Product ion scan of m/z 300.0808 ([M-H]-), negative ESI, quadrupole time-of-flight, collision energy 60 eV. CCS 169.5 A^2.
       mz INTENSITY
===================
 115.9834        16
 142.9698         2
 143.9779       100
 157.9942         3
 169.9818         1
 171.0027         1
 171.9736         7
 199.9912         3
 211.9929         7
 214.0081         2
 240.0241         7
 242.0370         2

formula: C14H17ClFNO3
groups: amide; phenol; alcohol; benzene ring; pyrrolidine; aryl fluoride; aryl chloride
smiles: C1CCC(C(C)(C)O)N1C(=O)c1cc(F)c(O)c(Cl)c1
name: 2-chloro-6-fluoro-4-[2-(2-hydroxypropan-2-yl)pyrrolidine-1-carbonyl]phenol
